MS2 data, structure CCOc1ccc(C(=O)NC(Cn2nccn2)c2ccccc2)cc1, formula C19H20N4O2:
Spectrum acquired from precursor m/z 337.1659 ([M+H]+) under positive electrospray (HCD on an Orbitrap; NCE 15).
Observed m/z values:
large [>30%]	149.060
medium [5-30%]	166.086 268.133 337.166
